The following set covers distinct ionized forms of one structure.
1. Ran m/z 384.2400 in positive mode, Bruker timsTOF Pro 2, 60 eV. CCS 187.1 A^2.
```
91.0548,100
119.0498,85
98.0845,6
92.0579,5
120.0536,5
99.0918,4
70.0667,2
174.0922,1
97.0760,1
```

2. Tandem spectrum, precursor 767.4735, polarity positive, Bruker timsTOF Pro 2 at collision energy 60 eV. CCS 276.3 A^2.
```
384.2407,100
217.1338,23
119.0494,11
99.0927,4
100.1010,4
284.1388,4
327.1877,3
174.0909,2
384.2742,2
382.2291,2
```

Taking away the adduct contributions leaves 383.2327 from 384.2400 as [M+H]+, 383.2331 from 767.4735 as [2M+H]+.
{"formula": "C21H29N5O2", "fragments": "from the [M+H]+ precursor, 119.0498 C8H7O+, 99.0918 C5H11N2+, 98.0845 C5H10N2+, 91.0548 C7H7+", "smiles": "Cc1noc(C2CCN(C(=O)c3cccc(CN4CCN(C)CC4)c3)CC2)n1"}
